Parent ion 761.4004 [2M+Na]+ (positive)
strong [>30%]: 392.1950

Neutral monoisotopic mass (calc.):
369.2052
Based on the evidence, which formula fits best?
C21H27N3O3
Instrument:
Bruker timsTOF Pro 2
Energy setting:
40 eV
CCS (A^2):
275.4
